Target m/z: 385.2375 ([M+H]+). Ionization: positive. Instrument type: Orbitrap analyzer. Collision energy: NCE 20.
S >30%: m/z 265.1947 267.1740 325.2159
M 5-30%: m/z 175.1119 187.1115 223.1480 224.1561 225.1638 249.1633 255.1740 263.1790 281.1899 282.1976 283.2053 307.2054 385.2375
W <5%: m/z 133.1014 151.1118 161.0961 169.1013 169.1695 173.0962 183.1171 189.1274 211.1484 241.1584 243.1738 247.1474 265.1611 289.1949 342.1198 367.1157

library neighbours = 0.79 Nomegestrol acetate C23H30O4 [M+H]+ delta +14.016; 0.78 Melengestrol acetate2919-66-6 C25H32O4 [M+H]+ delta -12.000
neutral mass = 384.2301
formula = C24H32O4
class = Lipids and lipid-like molecules > Steroids and steroid derivatives > Pregnane steroids
name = Megestrol acetate
smiles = CC(=O)OC1(C(C)=O)CCC2C3C=C(C)C4=CC(=O)CCC4(C)C3CCC21C
